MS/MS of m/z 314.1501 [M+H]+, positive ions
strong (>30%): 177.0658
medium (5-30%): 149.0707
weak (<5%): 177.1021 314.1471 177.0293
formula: C17H19N3O3
fragments: 177.0658 C9H9N2O2+; 149.0707 C8H9N2O+
smiles: CCOc1ccccc1NC(=O)Cn1nc(C2CC2)ccc1=O
instrument: Orbitrap ID-X
collision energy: NCE 15%
